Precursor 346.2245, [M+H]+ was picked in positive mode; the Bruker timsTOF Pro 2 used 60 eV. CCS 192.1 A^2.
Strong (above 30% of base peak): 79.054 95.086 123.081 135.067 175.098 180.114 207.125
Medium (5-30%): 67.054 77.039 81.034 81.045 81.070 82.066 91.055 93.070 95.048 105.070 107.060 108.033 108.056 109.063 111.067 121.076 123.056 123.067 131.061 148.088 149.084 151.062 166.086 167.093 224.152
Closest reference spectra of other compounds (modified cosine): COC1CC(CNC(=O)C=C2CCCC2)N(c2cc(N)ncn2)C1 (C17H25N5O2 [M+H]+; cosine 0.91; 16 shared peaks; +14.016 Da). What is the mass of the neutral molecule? 345.2165. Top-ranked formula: C18H27N5O2. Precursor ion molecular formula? C18H28N5O2+. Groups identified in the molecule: amide, methoxy, pyrrolidine, pyrimidine. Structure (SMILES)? c1nc(N)cc(N2CC(OC)CC2CNC(=O)C=C2CCCCC2)n1.
